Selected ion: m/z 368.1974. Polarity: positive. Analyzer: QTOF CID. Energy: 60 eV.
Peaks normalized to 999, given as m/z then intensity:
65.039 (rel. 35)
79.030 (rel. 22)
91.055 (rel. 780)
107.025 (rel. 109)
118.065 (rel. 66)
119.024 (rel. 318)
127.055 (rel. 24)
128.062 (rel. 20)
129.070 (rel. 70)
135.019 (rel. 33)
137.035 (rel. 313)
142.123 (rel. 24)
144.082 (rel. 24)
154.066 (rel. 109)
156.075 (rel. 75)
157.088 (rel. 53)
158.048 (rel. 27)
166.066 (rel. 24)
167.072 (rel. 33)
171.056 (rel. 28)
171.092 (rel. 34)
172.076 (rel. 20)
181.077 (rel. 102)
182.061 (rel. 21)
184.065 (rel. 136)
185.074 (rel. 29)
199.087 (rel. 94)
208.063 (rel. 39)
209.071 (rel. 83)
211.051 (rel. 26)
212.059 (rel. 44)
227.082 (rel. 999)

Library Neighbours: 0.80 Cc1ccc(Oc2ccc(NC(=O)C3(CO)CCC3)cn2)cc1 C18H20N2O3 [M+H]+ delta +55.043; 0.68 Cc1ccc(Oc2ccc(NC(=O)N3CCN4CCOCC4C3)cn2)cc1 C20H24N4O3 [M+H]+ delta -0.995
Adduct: [M+H]+
Formula: C21H25N3O3
Fragments: 227.082 C13H11N2O2+, 119.024 C6H3N2O+, 91.055 C7H7+
Name: N-[6-(4-methylphenoxy)pyridin-3-yl]-3-(oxolan-3-yl)pyrrolidine-1-carboxamide
Smiles: Cc1ccc(Oc2ccc(NC(=O)N3CCC(C4CCOC4)C3)cn2)cc1
